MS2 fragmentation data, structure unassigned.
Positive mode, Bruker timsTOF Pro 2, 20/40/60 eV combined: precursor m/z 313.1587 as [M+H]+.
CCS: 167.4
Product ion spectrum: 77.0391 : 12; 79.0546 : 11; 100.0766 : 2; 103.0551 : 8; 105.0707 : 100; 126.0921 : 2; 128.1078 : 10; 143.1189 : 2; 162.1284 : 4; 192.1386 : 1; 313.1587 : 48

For [M+H]+ the neutral molecule weighs 313.1587 - 1.0073 = 312.1514.
Elemental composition C15H24N2O3S (+2.1 ppm, RDBE 5), picked from 35 formulas within 10 ppm.
The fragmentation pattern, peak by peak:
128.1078 C7H14NO+, loss of C8H11NO2S
105.0707 C8H9+, loss of C7H16N2O3S
103.0551 C8H7+, loss of C7H18N2O3S
79.0546 C6H7+, loss of C9H18N2O3S
77.0391 C6H5+, loss of C9H20N2O3S; phenyl
Annotated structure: 1-(3-methylphenyl)-N-[1-(morpholin-4-yl)propan-2-yl]methanesulfonamide (C15H24N2O3S), Cc1cccc(CS(=O)(=O)NC(C)CN2CCOCC2)c1
